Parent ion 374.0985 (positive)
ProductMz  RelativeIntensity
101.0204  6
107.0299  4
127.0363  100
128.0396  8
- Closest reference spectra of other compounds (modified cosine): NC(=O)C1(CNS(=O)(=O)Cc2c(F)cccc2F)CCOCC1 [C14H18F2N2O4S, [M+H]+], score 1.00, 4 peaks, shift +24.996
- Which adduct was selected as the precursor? [M+H]+
- Predicted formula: C15H17F2N3O4S
- What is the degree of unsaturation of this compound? 8
- Substructures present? sulfonamide, benzene ring, aryl fluoride
- Elucidated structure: Cc1noc(C2CCC(CNS(=O)(=O)Cc3ccc(F)cc3F)O2)n1
- MS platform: Bruker timsTOF Pro 2
- Collision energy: 60 eV
- Collision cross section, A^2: 176.2
